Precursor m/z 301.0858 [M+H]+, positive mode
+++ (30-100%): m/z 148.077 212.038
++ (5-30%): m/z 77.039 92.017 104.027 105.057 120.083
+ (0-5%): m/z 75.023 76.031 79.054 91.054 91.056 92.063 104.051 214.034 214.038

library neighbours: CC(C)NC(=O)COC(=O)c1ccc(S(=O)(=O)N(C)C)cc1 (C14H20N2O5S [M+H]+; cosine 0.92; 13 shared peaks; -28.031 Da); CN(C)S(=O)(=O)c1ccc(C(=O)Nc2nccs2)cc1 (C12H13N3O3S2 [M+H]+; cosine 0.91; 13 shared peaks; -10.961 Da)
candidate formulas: C12H16N2O5S (+1.8 ppm), C11H19Cl2FN2O2 (-7.5 ppm), C9H18Cl2N4O3 (+9.8 ppm); 58 CHNOPSFCl formulas within 10 ppm
formula: C12H16N2O5S
diagnostic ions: 77.039 = phenyl
smiles: CC(NC(=O)c1ccc(S(=O)(=O)N(C)C)cc1)C(=O)O
name: 2-{[4-(dimethylsulfamoyl)phenyl]formamido}propanoic acid
instrument: Bruker timsTOF Pro 2
collision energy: stepped 20/40/60 eV
ccs: 172.3
